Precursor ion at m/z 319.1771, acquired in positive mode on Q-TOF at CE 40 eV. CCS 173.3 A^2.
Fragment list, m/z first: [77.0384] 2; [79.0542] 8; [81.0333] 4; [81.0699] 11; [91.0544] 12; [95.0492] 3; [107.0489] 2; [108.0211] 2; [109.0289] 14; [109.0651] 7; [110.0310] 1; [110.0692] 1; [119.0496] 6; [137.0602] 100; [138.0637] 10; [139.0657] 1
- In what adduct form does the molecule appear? [M+H]+
- Formula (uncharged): C16H22N4O3
- Known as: 4-[(3S,4S)-4-methoxy-1-(2-propylfuran-3-carbonyl)pyrrolidin-3-yl]-1-methyl-1H-1,2,3-triazole
- What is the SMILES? CCCc1occc1C(=O)N1CC(OC)C(c2cn(C)nn2)C1
